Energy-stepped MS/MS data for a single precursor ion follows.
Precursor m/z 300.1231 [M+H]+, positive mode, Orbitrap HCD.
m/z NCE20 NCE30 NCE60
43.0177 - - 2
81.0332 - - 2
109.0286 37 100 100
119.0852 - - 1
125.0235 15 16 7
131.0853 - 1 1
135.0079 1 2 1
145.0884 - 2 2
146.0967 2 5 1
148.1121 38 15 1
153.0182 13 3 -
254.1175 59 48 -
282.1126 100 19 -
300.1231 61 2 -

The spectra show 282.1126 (C17H16NO3+) as the strongest signal at low energy, with 109.0286 (C6H5O2+) taking its place at high energy.
{"fragments": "282.1126 C17H16NO3+, 254.1175 C16H16NO2+, 153.0182 C7H5O4+, 148.1121 C10H14N+, 125.0235 C6H5O3+, 109.0286 C6H5O2+", "formula": "C17H17NO4", "smiles": "O=C(O)Cc1occc1C(=O)N1CCc2ccccc2CC1"}
